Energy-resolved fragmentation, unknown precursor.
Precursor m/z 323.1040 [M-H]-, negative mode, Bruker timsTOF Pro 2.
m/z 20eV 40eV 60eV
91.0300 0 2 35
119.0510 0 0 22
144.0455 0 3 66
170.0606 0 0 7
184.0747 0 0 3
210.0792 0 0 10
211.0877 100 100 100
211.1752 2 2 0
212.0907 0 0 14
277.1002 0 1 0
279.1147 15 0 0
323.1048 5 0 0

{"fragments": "279.1147 C17H15N2O2-, 211.0877 C13H11N2O-, 144.0455 C9H6NO-, 119.0510 C8H7O-, 91.0300 C5H3N2-", "formula": "C18H16N2O4", "smiles": "O=C(O)C1(C(=O)Nc2cccc(-c3ccc4c(c3)CCO4)n2)CC1"}
